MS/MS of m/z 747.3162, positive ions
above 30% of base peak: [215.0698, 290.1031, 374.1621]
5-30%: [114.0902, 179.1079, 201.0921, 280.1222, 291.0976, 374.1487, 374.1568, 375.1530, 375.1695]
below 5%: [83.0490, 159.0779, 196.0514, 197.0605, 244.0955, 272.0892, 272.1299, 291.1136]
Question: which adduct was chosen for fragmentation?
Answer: [2M+H]+
Question: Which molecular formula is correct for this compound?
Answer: C20H23NO6
Question: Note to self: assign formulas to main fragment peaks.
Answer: 374.1621 C20H24NO6+; 290.1031 C15H16NO5+; 215.0698 C13H11O3+
Question: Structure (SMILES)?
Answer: Cc1oc(C(=O)N(CC(=O)O)C2CCOCC2)cc1COc1ccccc1
Question: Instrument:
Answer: Bruker timsTOF Pro 2
Question: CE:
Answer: 40 eV
Question: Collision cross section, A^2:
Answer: 279.0
